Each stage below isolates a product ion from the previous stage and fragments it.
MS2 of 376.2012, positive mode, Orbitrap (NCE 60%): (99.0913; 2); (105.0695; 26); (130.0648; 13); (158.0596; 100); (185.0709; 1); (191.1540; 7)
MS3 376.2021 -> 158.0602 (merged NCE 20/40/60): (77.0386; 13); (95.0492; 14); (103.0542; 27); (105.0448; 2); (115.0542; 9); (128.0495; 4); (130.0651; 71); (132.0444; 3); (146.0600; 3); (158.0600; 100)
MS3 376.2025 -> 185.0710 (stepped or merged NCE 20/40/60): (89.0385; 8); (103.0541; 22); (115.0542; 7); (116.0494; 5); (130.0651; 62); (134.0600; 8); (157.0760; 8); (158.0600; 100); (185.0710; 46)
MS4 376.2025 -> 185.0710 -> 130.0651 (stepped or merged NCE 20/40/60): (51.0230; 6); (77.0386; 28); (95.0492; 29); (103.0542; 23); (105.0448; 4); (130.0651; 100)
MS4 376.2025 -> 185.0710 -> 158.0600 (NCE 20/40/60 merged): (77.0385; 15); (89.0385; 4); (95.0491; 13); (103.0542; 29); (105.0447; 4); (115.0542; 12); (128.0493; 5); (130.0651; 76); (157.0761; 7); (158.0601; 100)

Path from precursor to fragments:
C23H26N3O2+ -(C13H18N2O)-> C10H8NO+
C23H26N3O2+ -(C12H17NO)-> C11H9N2O+ -(C2HNO)-> C9H8N+
C23H26N3O2+ -(C12H17NO)-> C11H9N2O+ -(CHN)-> C10H8NO+
1. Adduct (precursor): [M+H]+
2. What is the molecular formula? C23H25N3O2
3. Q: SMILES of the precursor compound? O=C(Cc1cc2ccccc2[nH]c1=O)N1CCN(CCc2ccccc2)CC1
